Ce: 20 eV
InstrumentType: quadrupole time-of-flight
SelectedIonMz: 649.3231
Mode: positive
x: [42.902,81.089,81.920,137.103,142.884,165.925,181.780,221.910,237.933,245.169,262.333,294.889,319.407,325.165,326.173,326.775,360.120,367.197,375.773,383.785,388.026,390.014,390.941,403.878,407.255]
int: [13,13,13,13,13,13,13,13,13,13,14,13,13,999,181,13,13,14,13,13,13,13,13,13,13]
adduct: [2M+H]+
neutral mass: 324.1586
formula: C18H20N4O2
precursor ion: C36H41N8O4+
fragments: 325.165 C18H21N4O2+
rdbe: 11
smiles: CNC(=O)c1ccc(C(=O)NCC2NCCc3ccccc32)cn1
name: N2-methyl-N5-[(1,2,3,4-tetrahydroisoquinolin-1-yl)methyl]pyridine-2,5-dicarboxamide
